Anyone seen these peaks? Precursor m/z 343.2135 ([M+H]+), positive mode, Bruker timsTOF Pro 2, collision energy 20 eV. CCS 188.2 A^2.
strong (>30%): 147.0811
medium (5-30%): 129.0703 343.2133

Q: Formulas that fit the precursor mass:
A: C12H26N10S (-0.1 ppm), C19H26N4O2 (+1.9 ppm), C17H31N2O3P (-2.9 ppm), C11H30N6O4S (+3.8 ppm), C12H31N4O5P (+8.8 ppm); 35 CHNOPSFCl formulas within 10 ppm
Q: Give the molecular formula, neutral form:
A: C19H26N4O2
Q: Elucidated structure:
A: CCCc1ccccc1C(=O)N1CCC(c2n[nH]c(=O)n2CC)CC1
